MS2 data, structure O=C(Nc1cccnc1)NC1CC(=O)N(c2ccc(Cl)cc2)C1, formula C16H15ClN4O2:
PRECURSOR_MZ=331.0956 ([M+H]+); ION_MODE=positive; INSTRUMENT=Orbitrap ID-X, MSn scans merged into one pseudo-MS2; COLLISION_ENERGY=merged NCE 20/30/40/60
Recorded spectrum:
Large (>30%): 121.040 [C6H5N2O+] / 130.065 [C9H8N+] / 194.037 [C10H9ClNO+]. Medium (5-30%): 75.023 [C6H3+] / 131.073 [C9H9N+] / 138.011 [C7H5ClN+] / 138.066 [C6H8N3O+] / 331.096 [C16H16ClN4O2+].
